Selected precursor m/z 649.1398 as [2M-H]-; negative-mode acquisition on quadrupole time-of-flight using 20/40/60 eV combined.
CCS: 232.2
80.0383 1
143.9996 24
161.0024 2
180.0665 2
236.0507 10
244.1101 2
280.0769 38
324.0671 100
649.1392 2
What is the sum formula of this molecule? C13H15N3O5S. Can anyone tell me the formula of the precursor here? C26H29N6O10S2-. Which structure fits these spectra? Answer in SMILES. Cc1[nH]ncc1S(=O)(=O)N(CCO)c1ccccc1C(=O)O.
